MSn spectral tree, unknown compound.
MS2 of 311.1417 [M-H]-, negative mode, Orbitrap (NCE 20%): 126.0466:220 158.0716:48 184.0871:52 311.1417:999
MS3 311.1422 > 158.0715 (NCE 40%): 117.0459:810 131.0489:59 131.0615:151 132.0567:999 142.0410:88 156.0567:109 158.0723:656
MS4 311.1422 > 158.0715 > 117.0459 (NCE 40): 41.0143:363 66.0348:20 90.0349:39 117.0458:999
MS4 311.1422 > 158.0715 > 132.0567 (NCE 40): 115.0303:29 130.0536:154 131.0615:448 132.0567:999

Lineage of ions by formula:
C16H16FN6- -(C7H8FN3)-> C9H8N3- -(C2H3N)-> C7H5N2-
C16H16FN6- -(C7H8FN3)-> C9H8N3- -(C2H2)-> C7H6N3-
FORMULA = C16H17FN6
SMILES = c1cccc2[nH]c(N3CCN(c4ncnc(C)c4F)CC3)nc12
